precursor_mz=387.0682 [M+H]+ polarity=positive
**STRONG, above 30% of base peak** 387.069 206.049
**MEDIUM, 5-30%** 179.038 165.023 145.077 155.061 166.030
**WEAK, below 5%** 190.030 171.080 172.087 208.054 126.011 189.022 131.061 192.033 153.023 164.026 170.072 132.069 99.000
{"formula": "C18H15ClN4O2S", "precursor_ion": "C18H16ClN4O2S+", "groups": "nitrile, sulfonamide, benzene ring, pyrazole, aryl chloride", "name": "N-[1-(3-chlorophenyl)-3-methyl-1H-pyrazol-5-yl]-3-(cyanomethyl)benzene-1-sulfonamide", "smiles": "Cc1cc(NS(=O)(=O)c2cccc(CC#N)c2)n(-c2cccc(Cl)c2)n1", "instrument": "Bruker timsTOF Pro 2", "collision_energy": "stepped 20/40/60 eV", "ccs": "180.1"}
